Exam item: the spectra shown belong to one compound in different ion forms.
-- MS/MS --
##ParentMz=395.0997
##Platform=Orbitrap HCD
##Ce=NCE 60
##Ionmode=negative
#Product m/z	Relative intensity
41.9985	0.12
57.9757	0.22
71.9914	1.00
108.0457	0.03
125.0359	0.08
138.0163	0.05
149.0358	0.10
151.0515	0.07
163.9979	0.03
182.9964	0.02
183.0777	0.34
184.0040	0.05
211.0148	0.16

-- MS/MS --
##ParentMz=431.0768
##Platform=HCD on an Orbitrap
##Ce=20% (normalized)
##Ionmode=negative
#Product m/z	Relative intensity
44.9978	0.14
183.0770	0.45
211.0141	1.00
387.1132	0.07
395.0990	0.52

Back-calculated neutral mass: 396.1070 from 395.0997 as [M-H]-, 396.1074 from 431.0768 as [M+Cl]-.
- MolecularFormula: C17H18F2N4O3S
- Product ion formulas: from the [M+Cl]- precursor, 395.0990 C17H17F2N4O3S-, 211.0141 C9H5F2N2S-
- Suggested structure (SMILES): COC1CC(C(N)=O)N(CC(=O)Nc2nc(-c3ccc(F)c(F)c3)cs2)C1
